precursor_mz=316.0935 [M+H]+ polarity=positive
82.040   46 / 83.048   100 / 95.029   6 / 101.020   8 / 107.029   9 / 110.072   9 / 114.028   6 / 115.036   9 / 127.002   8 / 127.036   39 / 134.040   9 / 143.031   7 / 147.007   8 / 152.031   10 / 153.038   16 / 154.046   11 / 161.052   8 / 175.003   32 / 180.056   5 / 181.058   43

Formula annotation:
C13H15F2N3O2S
Fragment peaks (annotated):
175.003 C7H5F2OS+, 127.036 C7H5F2+, 115.036 C6H5F2+, 110.072 C5H8N3+, 82.040 C3H4N3+
Q: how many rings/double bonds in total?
7
What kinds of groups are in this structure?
sulfonamide, benzene ring, pyrazole, aryl fluoride
Any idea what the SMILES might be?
Cc1cc(S(=O)(=O)Nc2ccn(C(C)C)n2)c(F)cc1F
Instrument:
Bruker timsTOF Pro 2
Collision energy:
60 eV
CCS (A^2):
166.8
